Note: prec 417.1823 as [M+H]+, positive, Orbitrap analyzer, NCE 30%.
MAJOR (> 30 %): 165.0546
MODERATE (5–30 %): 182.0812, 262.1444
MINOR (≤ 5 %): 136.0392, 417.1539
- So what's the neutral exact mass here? 416.1748
- m/z 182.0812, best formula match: C9H12NO3+
- Interpret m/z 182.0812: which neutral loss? C13H14FNO2
- Best-fit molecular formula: C22H25FN2O5
- Candidate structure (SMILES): COc1ccc(C(=O)NC2CCCC(OC(=O)Nc3ccc(F)cc3)C2)c(OC)c1
